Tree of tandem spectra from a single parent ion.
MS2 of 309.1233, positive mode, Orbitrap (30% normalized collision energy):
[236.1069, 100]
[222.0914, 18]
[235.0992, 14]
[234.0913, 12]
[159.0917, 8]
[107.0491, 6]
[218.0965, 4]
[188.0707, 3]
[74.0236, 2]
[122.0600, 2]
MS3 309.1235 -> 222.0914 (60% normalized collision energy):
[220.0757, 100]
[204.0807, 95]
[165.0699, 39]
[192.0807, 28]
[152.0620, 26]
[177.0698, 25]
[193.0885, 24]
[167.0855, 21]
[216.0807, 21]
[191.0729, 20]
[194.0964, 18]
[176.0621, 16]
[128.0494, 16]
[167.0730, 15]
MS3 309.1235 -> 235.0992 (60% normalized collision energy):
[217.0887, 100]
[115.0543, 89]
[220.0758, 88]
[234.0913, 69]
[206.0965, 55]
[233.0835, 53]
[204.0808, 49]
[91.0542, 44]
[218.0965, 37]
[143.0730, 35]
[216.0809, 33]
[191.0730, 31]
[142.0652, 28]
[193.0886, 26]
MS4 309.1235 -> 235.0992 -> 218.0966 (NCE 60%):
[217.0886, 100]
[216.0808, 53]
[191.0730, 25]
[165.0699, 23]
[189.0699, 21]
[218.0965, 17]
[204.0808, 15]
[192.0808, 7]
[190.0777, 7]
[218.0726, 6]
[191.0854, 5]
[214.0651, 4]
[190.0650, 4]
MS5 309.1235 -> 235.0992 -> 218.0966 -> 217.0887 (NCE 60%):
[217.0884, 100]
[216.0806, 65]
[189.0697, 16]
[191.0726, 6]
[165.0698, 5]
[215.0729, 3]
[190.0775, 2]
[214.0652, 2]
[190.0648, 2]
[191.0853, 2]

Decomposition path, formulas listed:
C18H17N2O3+ -(C3H5NO2)-> C15H12NO+
C18H17N2O3+ -(C2H4NO2)-> C16H13NO+ -(HO)-> C16H12N+ -(H)-> C16H11N+
adduct	[M+H]+
formula	C18H16N2O3
smiles	O=C(O)C1Cc2c([nH]c3ccccc23)C(c2ccc(O)cc2)N1
